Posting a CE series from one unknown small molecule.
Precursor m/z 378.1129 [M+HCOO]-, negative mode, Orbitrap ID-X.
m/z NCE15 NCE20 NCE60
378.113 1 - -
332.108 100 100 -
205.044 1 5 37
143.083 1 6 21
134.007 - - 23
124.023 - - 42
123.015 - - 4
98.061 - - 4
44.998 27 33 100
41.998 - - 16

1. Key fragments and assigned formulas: 332.108 C16H18N3O3S-, 205.044 C10H9N2OS-, 143.083 C6H11N2O2-, 134.007 C7H4NS-, 41.998 CNO-
2. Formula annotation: C16H19N3O3S
3. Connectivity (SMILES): NC(=O)C1(O)CCN(C(=O)CCc2nc3ccccc3s2)CC1
